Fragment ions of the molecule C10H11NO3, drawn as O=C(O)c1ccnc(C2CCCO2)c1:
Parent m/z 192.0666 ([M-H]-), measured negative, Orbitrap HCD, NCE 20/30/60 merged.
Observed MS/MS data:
```
* [41.998,25]
* [44.998,37] "CHO2-"
* [66.035,90]
* [92.050,33] "C6H6N-"
* [94.030,999] "C5H4NO-"
* [97.029,111]
* [118.066,58] "C8H8N-"
* [120.045,183] "C7H6NO-"
* [134.061,51] "C8H8NO-"
* [146.061,31] "C9H8NO-"
* [148.077,67] "C9H10NO-"
* [192.066,588] "C10H10NO3-"
```
